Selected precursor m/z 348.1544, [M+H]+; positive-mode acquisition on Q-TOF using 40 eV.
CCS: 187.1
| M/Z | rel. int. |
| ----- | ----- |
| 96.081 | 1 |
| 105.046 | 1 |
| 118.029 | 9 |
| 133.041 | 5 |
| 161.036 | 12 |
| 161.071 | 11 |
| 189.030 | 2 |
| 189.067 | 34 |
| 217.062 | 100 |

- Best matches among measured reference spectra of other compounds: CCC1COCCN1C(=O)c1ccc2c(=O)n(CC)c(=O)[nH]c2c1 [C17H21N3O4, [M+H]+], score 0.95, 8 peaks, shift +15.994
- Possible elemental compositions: C16H24F2NO3P (+2.7 ppm), C17H21N3O5 (-2.9 ppm), C10H27ClN5O4P (-5.2 ppm), C11H27Cl2N5O3 (-5.7 ppm); 60 CHNOPSFCl formulas within 10 ppm
- Which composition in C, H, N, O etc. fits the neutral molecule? C17H21N3O5
- Best-matching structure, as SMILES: CCn1c(=O)[nH]c2cc(C(=O)N3CC(C)OC(CO)C3)ccc2c1=O
